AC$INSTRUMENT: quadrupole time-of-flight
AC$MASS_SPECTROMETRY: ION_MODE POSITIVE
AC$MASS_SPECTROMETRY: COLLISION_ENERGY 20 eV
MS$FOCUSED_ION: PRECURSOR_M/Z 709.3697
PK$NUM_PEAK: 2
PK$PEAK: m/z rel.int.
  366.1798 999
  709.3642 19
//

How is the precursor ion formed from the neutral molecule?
[2M+Na]+
Molecular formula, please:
C19H25N3O3
Any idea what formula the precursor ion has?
C38H50N6NaO6+
